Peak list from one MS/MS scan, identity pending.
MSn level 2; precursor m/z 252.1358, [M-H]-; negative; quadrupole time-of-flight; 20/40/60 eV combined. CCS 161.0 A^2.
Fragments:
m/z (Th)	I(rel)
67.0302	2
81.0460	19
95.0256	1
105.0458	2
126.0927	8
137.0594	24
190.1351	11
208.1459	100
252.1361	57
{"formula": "C12H19N3O3", "smiles": "Cn1cncc1C(=O)N(CC(=O)O)CC(C)(C)C", "name": "2-[N-(2,2-dimethylpropyl)-1-(1-methyl-1H-imidazol-5-yl)formamido]acetic acid"}
